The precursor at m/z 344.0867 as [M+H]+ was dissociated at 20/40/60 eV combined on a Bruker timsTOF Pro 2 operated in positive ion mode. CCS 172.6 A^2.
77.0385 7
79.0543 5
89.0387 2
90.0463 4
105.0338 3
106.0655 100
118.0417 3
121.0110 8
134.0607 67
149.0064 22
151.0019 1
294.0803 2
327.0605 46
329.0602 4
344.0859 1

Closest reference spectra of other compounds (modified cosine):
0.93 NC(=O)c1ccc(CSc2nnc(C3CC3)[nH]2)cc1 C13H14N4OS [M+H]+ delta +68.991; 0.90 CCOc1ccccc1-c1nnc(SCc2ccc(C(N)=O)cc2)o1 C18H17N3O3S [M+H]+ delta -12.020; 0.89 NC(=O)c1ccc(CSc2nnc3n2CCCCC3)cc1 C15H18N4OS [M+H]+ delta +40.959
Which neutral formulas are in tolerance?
C17H14FN3O2S (+1.0 ppm), C11H20Cl2FN5S (-1.8 ppm), C19H15ClFNO2 (+5.5 ppm); 88 CHNOPSFCl formulas within 10 ppm
Q: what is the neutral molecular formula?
C17H14FN3O2S
Which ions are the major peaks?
327.0605 C17H12FN2O2S+; 121.0110 C7H5S+; 106.0655 C7H8N+; 79.0543 C6H7+; 77.0385 C6H5+
Substructures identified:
amide; thioether; benzene ring; aryl fluoride
Proposed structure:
c1(C(N)=O)ccc(CSc2nnc(Cc3ccccc3F)o2)cc1
Compound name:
4-[({5-[(2-fluorophenyl)methyl]-1,3,4-oxadiazol-2-yl}sulfanyl)methyl]benzamide
